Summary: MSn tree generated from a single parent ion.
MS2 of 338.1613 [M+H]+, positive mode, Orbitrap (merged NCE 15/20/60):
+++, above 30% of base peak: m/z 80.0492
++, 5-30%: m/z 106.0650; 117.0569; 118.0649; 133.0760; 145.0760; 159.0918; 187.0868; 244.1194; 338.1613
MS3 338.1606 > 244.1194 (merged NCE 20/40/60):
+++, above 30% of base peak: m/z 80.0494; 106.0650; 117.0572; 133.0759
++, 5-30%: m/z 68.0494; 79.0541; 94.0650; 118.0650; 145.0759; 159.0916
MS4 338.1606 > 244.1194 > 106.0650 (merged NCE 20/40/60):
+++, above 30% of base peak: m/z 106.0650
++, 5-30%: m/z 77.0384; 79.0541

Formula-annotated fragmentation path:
C18H20N5O2+ -(C6H6O)-> C12H14N5O+
Formula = C18H19N5O2
Smiles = O=C(Cn1cccc1)N1CC(n2cc(COc3ccccc3)nn2)C1
